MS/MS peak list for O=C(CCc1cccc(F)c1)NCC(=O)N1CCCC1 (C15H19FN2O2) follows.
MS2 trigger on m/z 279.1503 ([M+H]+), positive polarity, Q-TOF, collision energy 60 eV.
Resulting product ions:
       m/z      Abund      label
--------------------------------
   72.0808        731    C4H10N+
   77.0386        449      C6H5+
   83.0286         39
   84.0810        153    C5H10N+
   95.0291         27     C6H4F+
   97.0450         47     C6H6F+
  102.0465         51      C8H6+
  103.0546       1000      C8H7+
  109.0447        284     C7H6F+
  121.0432         21     C8H6F+
  123.0607        326     C8H8F+
  129.1012         36  C6H13N2O+
Ion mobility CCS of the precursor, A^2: 158.9
